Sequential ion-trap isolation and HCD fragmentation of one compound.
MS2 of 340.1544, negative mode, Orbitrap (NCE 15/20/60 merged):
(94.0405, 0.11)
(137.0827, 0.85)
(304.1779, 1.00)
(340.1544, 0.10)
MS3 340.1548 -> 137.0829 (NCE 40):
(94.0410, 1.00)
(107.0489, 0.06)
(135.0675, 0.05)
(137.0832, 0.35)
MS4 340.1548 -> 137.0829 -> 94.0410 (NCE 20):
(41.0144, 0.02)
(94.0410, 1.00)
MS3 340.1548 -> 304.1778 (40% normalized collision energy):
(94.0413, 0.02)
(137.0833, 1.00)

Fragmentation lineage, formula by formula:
C15H23ClN5O2- -(C9H14ClNO2)-> C6H9N4- -(C2H5N)-> C4H4N3-
C15H23ClN5O2- -(ClH)-> C15H22N5O2-
1. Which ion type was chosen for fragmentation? [M+Cl]-
2. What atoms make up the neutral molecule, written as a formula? C15H23N5O2
3. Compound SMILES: CC(=O)NC1(C(=O)N2CCC(c3ncn[nH]3)C2)CCCCC1
